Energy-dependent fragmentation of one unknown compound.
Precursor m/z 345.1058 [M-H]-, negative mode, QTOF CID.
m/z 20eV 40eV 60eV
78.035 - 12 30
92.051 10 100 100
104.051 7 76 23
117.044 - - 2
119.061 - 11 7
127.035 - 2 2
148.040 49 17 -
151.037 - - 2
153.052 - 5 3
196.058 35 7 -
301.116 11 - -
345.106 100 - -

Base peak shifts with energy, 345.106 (C18H15F2N2O3-) first, then 92.051 (C6H6N-) at the top of the ramp.
Question: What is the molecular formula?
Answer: C18H16F2N2O3
Question: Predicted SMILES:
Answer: OC(=O)C(Cc1ccncc1)NC(=O)C1CC1c1ccc(F)c(F)c1
